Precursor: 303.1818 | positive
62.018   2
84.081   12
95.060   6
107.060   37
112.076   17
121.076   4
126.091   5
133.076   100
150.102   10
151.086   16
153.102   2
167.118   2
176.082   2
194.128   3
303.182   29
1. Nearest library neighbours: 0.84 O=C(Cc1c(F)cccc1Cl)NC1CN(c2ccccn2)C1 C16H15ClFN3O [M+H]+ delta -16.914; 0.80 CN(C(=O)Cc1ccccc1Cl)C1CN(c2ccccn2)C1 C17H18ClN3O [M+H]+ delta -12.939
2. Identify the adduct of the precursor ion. [M+H]+
3. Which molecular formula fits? C16H22N4O2
4. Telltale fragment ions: 84.081 = tetrahydropyridinium (piperidine type)
5. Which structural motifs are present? amide; pyridine; piperidine
6. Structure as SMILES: CC(=O)N1CCC(C(=O)NC2CN(c3ccccn3)C2)CC1
7. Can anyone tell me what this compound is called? 1-acetyl-N-[1-(pyridin-2-yl)azetidin-3-yl]piperidine-4-carboxamide
8. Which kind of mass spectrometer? Orbitrap ID-X
9. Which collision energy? NCE 45
